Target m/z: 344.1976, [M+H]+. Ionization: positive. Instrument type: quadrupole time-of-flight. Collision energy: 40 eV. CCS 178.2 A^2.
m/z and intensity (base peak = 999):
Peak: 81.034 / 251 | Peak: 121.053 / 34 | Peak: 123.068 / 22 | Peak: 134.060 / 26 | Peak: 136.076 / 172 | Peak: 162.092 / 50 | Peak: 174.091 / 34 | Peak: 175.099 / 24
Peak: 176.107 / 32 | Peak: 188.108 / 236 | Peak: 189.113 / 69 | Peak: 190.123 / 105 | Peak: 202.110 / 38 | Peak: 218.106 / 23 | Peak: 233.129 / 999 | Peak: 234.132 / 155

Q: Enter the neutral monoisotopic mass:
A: 343.1896
Q: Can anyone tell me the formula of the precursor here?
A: C19H26N3O3+
Q: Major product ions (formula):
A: 233.129 C13H17N2O2+; 188.108 C12H14NO+; 81.034 C5H5O+
Q: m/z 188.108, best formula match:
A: C12H14NO+
Q: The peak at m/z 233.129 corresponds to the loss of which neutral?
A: C6H9NO
Q: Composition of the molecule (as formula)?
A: C19H25N3O3
Q: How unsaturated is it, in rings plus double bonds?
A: 9
Q: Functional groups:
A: methoxy; aniline nitrogen; urea; benzene ring; pyrrolidine; furan
Q: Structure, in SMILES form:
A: COc1ccccc1N1CCC(CNC(=O)N(C)Cc2ccco2)C1
